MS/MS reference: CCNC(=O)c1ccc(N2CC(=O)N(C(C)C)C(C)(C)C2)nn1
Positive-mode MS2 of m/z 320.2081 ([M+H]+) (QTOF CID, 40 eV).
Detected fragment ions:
mass/charge|norm. int.
120.0559|121
146.0348|46
147.0794|39
162.1030|85
179.0933|36
191.0932|159
205.1013|110
221.1402|149
233.1402|999
247.1445|203
275.1509|159
Ion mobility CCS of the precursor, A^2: 183.9
